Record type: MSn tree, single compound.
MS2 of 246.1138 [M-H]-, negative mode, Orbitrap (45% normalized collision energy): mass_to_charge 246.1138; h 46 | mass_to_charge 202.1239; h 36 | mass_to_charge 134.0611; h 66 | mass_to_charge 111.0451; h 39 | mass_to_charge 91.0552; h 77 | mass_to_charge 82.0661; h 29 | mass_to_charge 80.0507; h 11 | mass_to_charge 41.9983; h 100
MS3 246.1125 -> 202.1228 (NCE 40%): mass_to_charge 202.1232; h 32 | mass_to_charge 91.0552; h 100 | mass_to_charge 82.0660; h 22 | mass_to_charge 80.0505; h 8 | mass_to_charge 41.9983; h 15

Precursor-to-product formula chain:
C14H16NO3- -(CO2)-> C13H16NO-
formula	C14H17NO3
smiles	Cc1cccc(C(=O)NC2CCC(C(=O)O)C2)c1
